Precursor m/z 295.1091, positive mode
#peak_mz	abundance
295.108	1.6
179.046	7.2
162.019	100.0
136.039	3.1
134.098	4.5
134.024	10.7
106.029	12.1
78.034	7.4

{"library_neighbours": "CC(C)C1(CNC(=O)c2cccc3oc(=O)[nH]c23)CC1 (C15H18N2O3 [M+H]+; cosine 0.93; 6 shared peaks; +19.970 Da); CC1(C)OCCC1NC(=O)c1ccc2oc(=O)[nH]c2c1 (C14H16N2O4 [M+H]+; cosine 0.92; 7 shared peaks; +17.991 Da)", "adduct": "[M+H]+", "formula": "C14H15FN2O4", "fragments": "136.039 C7H6NO2+; 134.098 C6H13FNO+; 106.029 C6H4NO+", "name": "N-[4-(fluoromethyl)oxan-4-yl]-2-oxo-2,3-dihydro-1,3-benzoxazole-5-carboxamide", "smiles": "O=C(NC1(CF)CCOCC1)c1ccc2oc(=O)[nH]c2c1", "instrument": "Bruker timsTOF Pro 2", "collision_energy": "stepped 20/40/60 eV", "ccs": "166.8"}
